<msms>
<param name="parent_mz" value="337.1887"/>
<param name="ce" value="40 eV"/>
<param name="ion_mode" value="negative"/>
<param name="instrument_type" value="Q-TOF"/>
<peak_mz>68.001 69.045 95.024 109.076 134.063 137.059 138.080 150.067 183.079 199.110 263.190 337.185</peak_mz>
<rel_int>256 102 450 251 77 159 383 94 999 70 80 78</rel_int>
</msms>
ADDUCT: [M-H]-
FORMULA: C16H26N4O4
RDBE: 6
GROUPS: carboxylic acid; tertiary amine; piperazine
NAME: 3-(4-{[3-(2-methylpropyl)-1,2,4-oxadiazol-5-yl]methyl}piperazin-1-yl)oxolane-3-carboxylic acid
SMILES: CC(C)Cc1noc(CN2CCN(C3(C(=O)O)CCOC3)CC2)n1
